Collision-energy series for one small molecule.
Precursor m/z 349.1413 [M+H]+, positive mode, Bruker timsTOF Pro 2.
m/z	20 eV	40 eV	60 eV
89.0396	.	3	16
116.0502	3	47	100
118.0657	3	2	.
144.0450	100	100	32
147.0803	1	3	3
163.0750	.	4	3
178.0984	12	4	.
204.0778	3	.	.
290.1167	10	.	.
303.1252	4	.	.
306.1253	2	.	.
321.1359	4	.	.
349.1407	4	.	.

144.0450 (C9H6NO+) dominates at low energy and 116.0502 (C8H6N+) at high energy.
- MS2 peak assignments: 144.0450 C9H6NO+; 116.0502 C8H6N+; 89.0396 C7H5+
- MolecularFormula: C18H16N6O2
- Canonical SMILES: c1c(C(=O)Nc2ccc(OC)c(-n3nnnc3C)c2)ccc2cc[nH]c12
